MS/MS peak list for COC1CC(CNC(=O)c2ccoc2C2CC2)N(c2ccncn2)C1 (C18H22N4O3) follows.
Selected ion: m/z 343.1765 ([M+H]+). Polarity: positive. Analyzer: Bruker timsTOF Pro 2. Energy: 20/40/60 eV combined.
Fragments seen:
77.0389:21 79.0546:20 96.0559:2 107.0499:54 120.0565:8 124.0566:3 135.0448:38 137.0586:5 152.0824:4 160.0876:12 192.1135:11 343.1772:100
